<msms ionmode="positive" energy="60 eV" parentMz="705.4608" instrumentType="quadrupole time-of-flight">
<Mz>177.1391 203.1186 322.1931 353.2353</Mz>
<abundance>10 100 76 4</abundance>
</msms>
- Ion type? [2M+H]+
- Elemental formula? C21H28N4O
- Write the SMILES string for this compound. CNCc1ccc(CNC(=O)c2ccc(N3CCC(C)CC3)nc2)cc1
